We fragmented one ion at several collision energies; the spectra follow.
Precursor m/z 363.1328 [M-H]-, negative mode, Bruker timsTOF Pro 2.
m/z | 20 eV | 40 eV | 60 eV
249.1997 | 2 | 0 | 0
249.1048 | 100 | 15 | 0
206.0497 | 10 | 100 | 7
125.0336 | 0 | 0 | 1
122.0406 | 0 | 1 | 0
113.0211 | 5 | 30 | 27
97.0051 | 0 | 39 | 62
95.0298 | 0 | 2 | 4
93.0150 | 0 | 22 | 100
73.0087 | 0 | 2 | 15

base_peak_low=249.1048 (C13H14FN2O2-); base_peak_high=93.0150 (C6H2F-)
1. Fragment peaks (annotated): 249.1048 C13H14FN2O2-, 206.0497 C10H7FN2O2-, 113.0211 C6H3F2-, 93.0150 C6H2F-, 73.0087 C6H-
2. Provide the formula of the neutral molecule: C19H19F3N2O2
3. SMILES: CC(C)C(NC(=O)c1c(F)cccc1F)C(=O)NCc1ccc(F)cc1
4. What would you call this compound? 2-[(2,6-difluorophenyl)formamido]-N-[(4-fluorophenyl)methyl]-3-methylbutanamide
